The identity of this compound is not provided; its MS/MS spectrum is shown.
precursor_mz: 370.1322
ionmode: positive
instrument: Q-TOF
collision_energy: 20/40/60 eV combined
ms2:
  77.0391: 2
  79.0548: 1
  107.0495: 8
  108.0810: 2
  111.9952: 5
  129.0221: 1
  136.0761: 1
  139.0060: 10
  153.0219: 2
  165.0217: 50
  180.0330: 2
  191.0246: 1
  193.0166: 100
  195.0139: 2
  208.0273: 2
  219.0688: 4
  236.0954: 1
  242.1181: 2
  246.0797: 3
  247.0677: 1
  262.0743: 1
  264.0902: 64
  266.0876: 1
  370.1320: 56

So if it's [M+H]+, the molecule itself is 370.1322 - 1.0073 = 369.1249 Da.
formula_candidates=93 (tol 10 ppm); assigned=C20H20ClN3O2; error=+1.4 ppm; rdbe=12
Main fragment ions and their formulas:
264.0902 C13H15ClN3O+, loss of C7H6O
246.0797 C13H13ClN3+, loss of C7H8O2
193.0166 C9H6ClN2O+, loss of C11H15NO
165.0217 C8H6ClN2+, loss of C12H15NO2
107.0495 C7H7O+, loss of C13H14ClN3O
Explained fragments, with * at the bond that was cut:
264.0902 *N(Cc1cc(=O)n2cc(Cl)ccc2n1)CC(*)(C)C
193.0166 *Cc1cc(=O)n2cc(Cl)ccc2n1
107.0495 *Cc1ccccc1O*
Verdict: CC1(C)CN(Cc2cc(=O)n3cc(Cl)ccc3n2)Cc2ccccc2O1 (formula C20H20ClN3O2).
